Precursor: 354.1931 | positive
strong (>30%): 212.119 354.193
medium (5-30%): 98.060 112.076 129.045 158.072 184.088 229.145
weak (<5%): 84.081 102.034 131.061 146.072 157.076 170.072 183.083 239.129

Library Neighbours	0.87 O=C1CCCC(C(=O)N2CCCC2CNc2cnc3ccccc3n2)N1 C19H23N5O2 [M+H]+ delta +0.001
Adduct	[M+H]+
Neutral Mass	353.1852
Candidate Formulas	C19H23N5O2 (+1.8 ppm), C11H27N7O4S (+3.7 ppm), C19H28FNO2S (+9.5 ppm); 35 CHNOPSFCl formulas within 10 ppm
Formula	C19H23N5O2
Precursor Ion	C19H24N5O2+
Fragments	229.145 C13H17N4+; 212.119 C13H14N3+; 184.088 C11H10N3+; 158.072 C9H8N3+; 131.061 C8H7N2+; 129.045 C8H5N2+; 112.076 C6H10NO+; 98.060 C5H8NO+
Diagnostic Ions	84.081 = tetrahydropyridinium (piperidine type)
Rdbe	11
Smiles	O=C1CCCC(C(=O)NC2CCCN(c3cnc4ccccc4n3)C2)N1
Name	(2R)-6-oxo-N-[(3R)-1-(quinoxalin-2-yl)piperidin-3-yl]piperidine-2-carboxamide
Instrument	Bruker timsTOF Pro 2
Collision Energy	20/40/60 eV combined
Ccs	185.6
